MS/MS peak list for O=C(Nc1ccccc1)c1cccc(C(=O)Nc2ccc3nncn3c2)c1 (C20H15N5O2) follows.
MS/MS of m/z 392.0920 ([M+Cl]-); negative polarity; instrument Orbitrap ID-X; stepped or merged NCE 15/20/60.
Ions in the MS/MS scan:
**S (above 30% of base peak)** 356.1152
**M (5-30%)** 133.0521 159.0314
**W (below 5%)** 41.9983 91.0301 116.0255 132.0443 196.0771 237.0789 392.0923
